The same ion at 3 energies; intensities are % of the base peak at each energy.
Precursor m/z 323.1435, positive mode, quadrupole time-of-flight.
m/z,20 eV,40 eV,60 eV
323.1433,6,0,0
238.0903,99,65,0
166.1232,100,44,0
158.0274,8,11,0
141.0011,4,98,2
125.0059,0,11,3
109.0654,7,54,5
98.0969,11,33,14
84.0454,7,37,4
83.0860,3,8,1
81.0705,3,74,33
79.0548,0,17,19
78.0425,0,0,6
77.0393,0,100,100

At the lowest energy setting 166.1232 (C10H16NO+) is the base peak; at the highest, 77.0393 (C6H5+) is.
Q: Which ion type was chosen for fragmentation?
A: [M+H]+
Q: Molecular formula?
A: C16H22N2O3S
Q: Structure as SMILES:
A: C=CCNC(=O)C1(NS(=O)(=O)c2ccccc2)CCCCC1
Q: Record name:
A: 1-benzenesulfonamido-N-(prop-2-en-1-yl)cyclohexane-1-carboxamide
